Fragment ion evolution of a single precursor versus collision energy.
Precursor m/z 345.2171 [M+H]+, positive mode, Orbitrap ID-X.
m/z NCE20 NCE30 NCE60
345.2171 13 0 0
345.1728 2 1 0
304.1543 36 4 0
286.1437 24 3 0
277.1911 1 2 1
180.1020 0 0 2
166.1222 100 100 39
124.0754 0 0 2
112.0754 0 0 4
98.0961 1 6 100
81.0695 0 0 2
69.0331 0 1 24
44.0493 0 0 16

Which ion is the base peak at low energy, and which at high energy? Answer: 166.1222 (C10H16NO+) and 98.0961 (C6H12N+), respectively.
Provide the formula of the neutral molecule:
C20H28N2O3
SMILES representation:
CC(C)NC(=O)c1ccc(OCC2CCCN(C(=O)C3CC3)C2)cc1
What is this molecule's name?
4-[(1-CYCLOPROPANECARBONYLPIPERIDIN-3-YL)METHOXY]-N-(PROPAN-2-YL)BENZAMIDE
